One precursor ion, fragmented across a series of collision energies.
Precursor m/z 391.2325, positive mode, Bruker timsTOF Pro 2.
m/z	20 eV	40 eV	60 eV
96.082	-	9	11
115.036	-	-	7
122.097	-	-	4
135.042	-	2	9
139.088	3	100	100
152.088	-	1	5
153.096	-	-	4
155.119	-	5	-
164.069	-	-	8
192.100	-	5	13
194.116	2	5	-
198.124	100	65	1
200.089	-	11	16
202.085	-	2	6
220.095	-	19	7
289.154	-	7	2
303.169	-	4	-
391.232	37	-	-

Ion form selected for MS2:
[M+H]+
Which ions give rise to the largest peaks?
220.095 C10H13F3NO+, 198.124 C9H16N3O2+, 192.100 C9H13F3N+, 96.082 C6H10N+
Identify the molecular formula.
C18H29F3N4O2
Resolved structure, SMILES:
CNC(=O)CN1CCC(NC(=O)N2CCC(C(F)(F)F)C3(CCC3)C2)CC1
